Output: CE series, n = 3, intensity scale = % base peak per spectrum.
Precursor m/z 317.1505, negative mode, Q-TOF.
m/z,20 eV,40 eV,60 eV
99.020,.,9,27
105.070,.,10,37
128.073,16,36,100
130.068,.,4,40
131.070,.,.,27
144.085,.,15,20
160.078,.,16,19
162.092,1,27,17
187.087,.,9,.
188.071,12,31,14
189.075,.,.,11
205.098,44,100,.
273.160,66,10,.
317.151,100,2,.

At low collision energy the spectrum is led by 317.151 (C17H21N2O4-); at high energy, 128.073 (C6H10NO2-) takes over.
Adduct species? [M-H]-
What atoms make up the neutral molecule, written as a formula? C17H22N2O4
Common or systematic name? rac-(3R,4R)-1-{2-[(3,5-dimethylphenyl)formamido]acetyl}-4-methylpyrrolidine-3-carboxylic acid
What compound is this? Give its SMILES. Cc1cc(C)cc(C(=O)NCC(=O)N2CC(C)C(C(=O)O)C2)c1
